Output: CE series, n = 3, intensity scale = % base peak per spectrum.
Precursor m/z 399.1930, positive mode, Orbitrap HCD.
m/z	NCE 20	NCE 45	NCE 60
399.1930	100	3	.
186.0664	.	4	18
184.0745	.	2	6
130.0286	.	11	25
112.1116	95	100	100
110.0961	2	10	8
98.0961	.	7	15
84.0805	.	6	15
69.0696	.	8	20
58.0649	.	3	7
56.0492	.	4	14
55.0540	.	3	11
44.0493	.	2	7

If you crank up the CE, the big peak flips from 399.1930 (C23H23N6O+) to 112.1116 (C7H14N+).
Note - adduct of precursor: [M+H]+. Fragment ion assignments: 130.0286 C8H4NO+, 112.1116 C7H14N+, 98.0961 C6H12N+, 84.0805 C5H10N+, 69.0696 C5H9+, 56.0492 C3H6N+, 55.0540 C4H7+. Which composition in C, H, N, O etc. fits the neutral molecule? C23H22N6O. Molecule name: 4-(3-{1-[2-(PIPERIDIN-1-YL)ETHYL]-1H-1,3-BENZODIAZOL-5-YL}-1,2,4-OXADIAZOL-5-YL)BENZONITRILE. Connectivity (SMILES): N#Cc1ccc(-c2nc(-c3ccc4c(c3)ncn4CCN3CCCCC3)no2)cc1.
